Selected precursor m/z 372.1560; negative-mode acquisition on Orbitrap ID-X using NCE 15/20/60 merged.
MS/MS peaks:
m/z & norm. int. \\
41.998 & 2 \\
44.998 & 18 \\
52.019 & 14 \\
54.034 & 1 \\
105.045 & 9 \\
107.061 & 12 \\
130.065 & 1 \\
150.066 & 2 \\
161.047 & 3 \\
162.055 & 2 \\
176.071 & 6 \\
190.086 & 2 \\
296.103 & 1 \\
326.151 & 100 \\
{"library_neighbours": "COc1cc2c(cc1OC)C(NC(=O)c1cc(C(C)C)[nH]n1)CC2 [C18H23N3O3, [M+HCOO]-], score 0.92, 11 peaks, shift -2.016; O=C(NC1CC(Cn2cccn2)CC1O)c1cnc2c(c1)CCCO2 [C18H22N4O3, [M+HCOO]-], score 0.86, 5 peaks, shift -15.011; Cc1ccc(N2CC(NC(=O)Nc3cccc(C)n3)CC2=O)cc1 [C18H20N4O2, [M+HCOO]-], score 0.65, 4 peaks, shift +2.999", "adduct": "[M+HCOO]-", "neutral_mass": "327.1583", "formula": "C18H21N3O3", "smiles": "COc1cc2c(cc1OC)C(NC(=O)c1n[nH]c3c1CCC3)CC2"}
